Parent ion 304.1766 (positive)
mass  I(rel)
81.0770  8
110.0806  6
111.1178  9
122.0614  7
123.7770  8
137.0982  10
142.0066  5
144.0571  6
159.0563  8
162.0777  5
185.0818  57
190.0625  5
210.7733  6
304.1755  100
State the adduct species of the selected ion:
[M+H]+
Neutral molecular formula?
C15H21N5O2
Interpreted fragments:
190.0625 C9H8N3O2+; 162.0777 C7H8N5+; 159.0563 C9H7N2O+; 144.0571 C8H6N3+
Propose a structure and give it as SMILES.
CN1CCN(c2cc(N3CC(O)C4(CC4)C3)ncn2)CC1=O
Instrument:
Bruker timsTOF Pro 2
Energy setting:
20/40/60 eV combined
CCS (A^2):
200.7
